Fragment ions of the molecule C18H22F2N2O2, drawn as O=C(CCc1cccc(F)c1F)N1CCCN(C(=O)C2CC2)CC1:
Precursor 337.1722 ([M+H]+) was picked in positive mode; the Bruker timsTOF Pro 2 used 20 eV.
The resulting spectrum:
big peaks: [169.134 [C9H17N2O+]; 269.147 [C14H19F2N2O+]; 337.173 [C18H23F2N2O2+]]
mid-size peaks: [101.109 [C5H13N2+]]
small peaks: [126.092 [C7H12NO+]; 226.105 [C12H14F2NO+]]
CCS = 172.1
